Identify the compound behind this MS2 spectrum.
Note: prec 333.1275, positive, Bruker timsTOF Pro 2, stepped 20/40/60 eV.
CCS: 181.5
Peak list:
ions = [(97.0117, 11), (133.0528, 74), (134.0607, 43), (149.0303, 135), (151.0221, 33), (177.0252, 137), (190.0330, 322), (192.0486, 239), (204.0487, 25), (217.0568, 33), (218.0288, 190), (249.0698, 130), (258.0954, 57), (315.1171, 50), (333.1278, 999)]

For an [M+H]+ ion, the uncharged species has mass 333.1275 - 1.0073 = 332.1202 Da.
74 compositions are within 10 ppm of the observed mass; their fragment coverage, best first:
C17H20N2O3S +2.3 ppm, 100%
C8H22FN6O3PS +2.0 ppm, 82%
C12H21ClN6OS +4.9 ppm, 77%
C9H22ClFN6O2S +1.4 ppm, 75%
C17H20N2O3S (+2.3 ppm, RDBE 9) gives the best fit to the product ions.
Annotated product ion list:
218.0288 C11H8NO2S+, loss of C6H13NO
192.0486 C10H10NOS+, loss of C7H11NO2
190.0330 C10H8NOS+, loss of C7H13NO2
177.0252 C9H7NOS+, loss of C8H14NO2
149.0303 C8H7NS+, loss of C9H14NO3
Possible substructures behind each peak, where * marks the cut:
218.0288 *C(=O)c1cnc(-c2ccc(OC)cc2)s1
192.0486 *c1cnc(-c2ccc(OC)cc2)s1
190.0330 *c1cnc(-c2ccc(OC)cc2)s1
177.0252 *Oc1ccc(-c2ncc(*)s2)cc1
With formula C17H20N2O3S, the structure that explains the spectrum is COc1ccc(-c2ncc(C(=O)N(C)CC3(CO)CC3)s2)cc1.
